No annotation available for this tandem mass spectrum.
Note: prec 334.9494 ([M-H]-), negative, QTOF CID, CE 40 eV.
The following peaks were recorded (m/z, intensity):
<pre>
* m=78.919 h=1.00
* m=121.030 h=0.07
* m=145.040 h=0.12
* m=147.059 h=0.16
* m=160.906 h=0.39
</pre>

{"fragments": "160.906 C4H2BrS-; 145.040 C8H5N2O-; 78.919 Br-", "diagnostic_ions": "78.919 = bromide", "formula": "C13H9BrN2O2S", "rdbe": "10", "groups": "amide, lactam, benzene ring, thiophene, aryl bromide", "name": "4-(5-bromothiophene-2-carbonyl)-1,2,3,4-tetrahydroquinoxalin-2-one", "smiles": "O=C1CN(C(=O)c2ccc(Br)s2)c2ccccc2N1"}
